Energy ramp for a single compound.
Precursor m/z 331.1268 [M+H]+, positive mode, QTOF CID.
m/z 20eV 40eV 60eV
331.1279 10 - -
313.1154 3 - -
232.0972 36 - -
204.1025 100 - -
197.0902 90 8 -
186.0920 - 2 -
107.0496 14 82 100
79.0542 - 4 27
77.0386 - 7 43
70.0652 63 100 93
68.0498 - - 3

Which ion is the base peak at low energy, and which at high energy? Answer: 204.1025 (C12H14NO2+) and 107.0496 (C7H7O+), respectively.
FORMULA: C15H17F3N2O3
SMILES: O=C(NCC(F)(F)F)C1CCCN1C(=O)Cc1ccccc1O
